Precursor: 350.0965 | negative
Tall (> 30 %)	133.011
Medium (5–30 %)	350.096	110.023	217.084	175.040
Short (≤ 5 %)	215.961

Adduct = [M-H]-
Formula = C19H17N3O2S
Smiles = O=C1C(NC(=O)c2cc3ccccc3s2)CCCN1c1cccnc1
Instrument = Bruker timsTOF Pro 2
Collision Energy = 20/40/60 eV combined
Ccs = 197.3
